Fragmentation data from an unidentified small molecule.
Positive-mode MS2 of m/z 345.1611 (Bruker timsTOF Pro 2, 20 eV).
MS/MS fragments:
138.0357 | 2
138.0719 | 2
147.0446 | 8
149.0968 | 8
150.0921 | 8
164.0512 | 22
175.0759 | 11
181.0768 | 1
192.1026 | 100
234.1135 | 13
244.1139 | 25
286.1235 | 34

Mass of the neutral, [M+H]+ basis: 345.1611 - 1.0073 = 344.1538 Da
formula_candidates=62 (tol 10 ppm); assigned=C19H21FN2O3; error=+0.6 ppm; rdbe=10
Observed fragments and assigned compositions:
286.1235 C17H17FNO2+, loss of C2H5NO
244.1139 C15H15FNO+, loss of C4H7NO2
234.1135 C13H16NO3+, loss of C6H6FN
164.0512 C9H7FNO+, loss of C10H15NO2
147.0446 C9H7O2+, loss of C10H15FN2O
Substructure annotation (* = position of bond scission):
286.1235 *C(CC(=O)Nc1ccccc1F)c1ccccc1OCC
244.1139 *c1ccccc1C(*)CC(=O)Nc1ccccc1F
234.1135 *C(=O)CC(NC(C)=O)c1ccccc1OCC
164.0512 *C(*)CC(=O)Nc1ccccc1F
Conclusion: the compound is c1cccc(NC(=O)CC(NC(C)=O)c2ccccc2OCC)c1F, formula C19H21FN2O3.
